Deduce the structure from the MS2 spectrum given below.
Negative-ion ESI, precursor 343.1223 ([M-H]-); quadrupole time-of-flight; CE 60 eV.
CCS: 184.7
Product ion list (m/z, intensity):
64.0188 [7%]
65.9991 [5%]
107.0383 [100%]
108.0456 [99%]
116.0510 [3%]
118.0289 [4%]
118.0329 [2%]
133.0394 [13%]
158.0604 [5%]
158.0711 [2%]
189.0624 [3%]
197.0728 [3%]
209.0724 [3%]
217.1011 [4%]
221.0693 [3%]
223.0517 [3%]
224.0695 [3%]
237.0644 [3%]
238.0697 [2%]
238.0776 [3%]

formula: C19H21ClN2O2
smiles: Cc1cc(=O)c(C(=O)N(Cc2ccccc2Cl)C2CCCC2)c[nH]1
name: N-[(2-chlorophenyl)methyl]-N-cyclopentyl-6-methyl-4-oxo-1,4-dihydropyridine-3-carboxamide
